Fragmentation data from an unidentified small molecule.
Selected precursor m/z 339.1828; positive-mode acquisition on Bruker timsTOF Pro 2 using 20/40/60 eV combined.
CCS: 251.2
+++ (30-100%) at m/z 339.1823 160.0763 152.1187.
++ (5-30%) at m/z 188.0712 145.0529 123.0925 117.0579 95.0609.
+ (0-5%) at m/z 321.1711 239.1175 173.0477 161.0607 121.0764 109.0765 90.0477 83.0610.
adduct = [M+H]+
neutral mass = 338.1743
precursor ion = C19H23N4O2+
formula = C19H22N4O2
smiles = COc1ccc2[nH]cc(CC(=O)N3CCC(c4nccn4C)C3)c2c1
